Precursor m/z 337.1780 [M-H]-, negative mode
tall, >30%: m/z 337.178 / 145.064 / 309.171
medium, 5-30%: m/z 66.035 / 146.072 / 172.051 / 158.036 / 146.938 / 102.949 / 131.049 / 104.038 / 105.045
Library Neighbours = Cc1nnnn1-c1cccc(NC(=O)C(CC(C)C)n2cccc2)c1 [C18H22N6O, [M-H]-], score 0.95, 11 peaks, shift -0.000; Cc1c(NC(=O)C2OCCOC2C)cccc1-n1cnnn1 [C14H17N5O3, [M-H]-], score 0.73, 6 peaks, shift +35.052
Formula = C18H22N6O
Precursor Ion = C18H21N6O-
Fragments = 172.051 C9H6N3O-; 146.072 C8H8N3-; 145.064 C8H7N3-; 104.038 C6H4N2-; 66.035 C4H4N-
Smiles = C1CCN(Cc2nnc3n2CCC3)CC1COc1cc(C#N)ccn1
Instrument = Orbitrap ID-X
Collision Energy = stepped or merged NCE 20/30/60
